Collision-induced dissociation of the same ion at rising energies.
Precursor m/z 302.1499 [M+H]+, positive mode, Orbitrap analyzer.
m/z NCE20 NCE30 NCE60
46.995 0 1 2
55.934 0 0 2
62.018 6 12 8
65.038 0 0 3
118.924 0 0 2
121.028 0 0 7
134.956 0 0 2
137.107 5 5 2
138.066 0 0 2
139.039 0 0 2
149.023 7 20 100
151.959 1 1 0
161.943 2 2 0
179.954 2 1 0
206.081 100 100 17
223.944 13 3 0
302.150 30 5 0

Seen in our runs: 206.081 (C11H12NO3+) tops the low-energy scan, 149.023 (C8H5O3+) tops the high-energy scan.
Molecular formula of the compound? C16H19N3O3. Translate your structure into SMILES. Cc1cc(C)n(CC(C)NC(=O)c2ccc3c(c2)OCO3)n1.
